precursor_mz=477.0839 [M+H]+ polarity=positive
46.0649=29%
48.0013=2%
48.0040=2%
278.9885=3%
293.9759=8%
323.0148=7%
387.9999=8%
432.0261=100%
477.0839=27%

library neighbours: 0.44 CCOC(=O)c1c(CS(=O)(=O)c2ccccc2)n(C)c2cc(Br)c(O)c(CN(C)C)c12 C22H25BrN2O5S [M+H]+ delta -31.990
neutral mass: 476.0769
formula: C22H25BrN2O3S
fragments: 432.0261 C20H19BrNO3S+; 293.9759 C12H9BrNO3+; 46.0649 C2H8N+
class: Indoles and derivatives / Indolecarboxylic acids and derivatives
smiles: CCOC(=O)c1c(CSc2ccccc2)n(C)c2cc(Br)c(O)c(CN(C)C)c12
name: Arbidol
instrument: Orbitrap ID-X
collision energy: NCE 20
